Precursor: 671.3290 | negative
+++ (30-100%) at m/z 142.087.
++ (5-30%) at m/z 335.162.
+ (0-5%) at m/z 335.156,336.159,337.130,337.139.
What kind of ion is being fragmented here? [2M-H]-. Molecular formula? C17H24N2O5. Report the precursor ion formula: C34H47N4O10-. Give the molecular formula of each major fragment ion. 335.162 C17H23N2O5-; 142.087 C7H12NO2-. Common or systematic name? 1-{[2-(4-methoxyphenoxy)ethyl]carbamoyl}-4-methylpiperidine-4-carboxylic acid. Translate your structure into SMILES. C(CNC(=O)N1CCC(C)(C(=O)O)CC1)Oc1ccc(OC)cc1. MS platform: Bruker timsTOF Pro 2. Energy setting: 40 eV. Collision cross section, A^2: 249.4.
